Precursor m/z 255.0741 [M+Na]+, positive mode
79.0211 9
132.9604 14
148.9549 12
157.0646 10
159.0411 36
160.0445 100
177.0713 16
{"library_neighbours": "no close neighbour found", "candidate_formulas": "C12H12N2O3 (+0.4 ppm), C7H15F3N2OS (-3.6 ppm), C8H16F3O2P (+3.8 ppm), C9H13FN2O4 (-4.5 ppm), C6H13N6O2P (+4.8 ppm); 8 CHNOPSFCl formulas within 5 ppm", "formula": "C12H12N2O3", "precursor_ion": "C12H12N2NaO3+", "rdbe": "8", "smiles": "COc1ccc(C)cc1-n1ccc(C(=O)O)n1", "name": "1-(2-methoxy-5-methylphenyl)-1H-pyrazole-3-carboxylic acid", "instrument": "Orbitrap ID-X", "collision_energy": "30% (normalized)"}
